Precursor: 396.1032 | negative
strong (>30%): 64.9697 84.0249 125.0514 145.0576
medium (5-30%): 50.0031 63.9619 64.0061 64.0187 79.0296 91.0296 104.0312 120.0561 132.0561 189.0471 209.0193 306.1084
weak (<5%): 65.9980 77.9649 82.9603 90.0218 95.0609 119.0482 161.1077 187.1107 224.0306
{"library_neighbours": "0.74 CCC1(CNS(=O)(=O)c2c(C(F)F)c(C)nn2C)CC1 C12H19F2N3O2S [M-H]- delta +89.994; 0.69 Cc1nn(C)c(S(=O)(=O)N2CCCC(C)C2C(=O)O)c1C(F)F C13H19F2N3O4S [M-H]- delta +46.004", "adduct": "[M+HCOO]-", "candidate_formulas": "C14H12F3N7O (-1.6 ppm), C11H19ClFN7OS (+1.6 ppm), C16H15F6NO (-2.2 ppm), C17H22NO3PS (-2.3 ppm), C13H19F2N3O4S (-4.1 ppm); 47 CHNOPSFCl formulas within 5 ppm", "formula": "C13H19F2N3O4S", "groups": "carboxylic acid, sulfonamide, piperidine, pyrazole", "smiles": "Cc1nn(C)c(S(=O)(=O)N2CCCC(CC(=O)O)C2)c1C(F)F", "name": "2-(1-{[4-(difluoromethyl)-1,3-dimethyl-1H-pyrazol-5-yl]sulfonyl}piperidin-3-yl)acetic acid", "instrument": "Orbitrap ID-X", "collision_energy": "NCE 60%"}
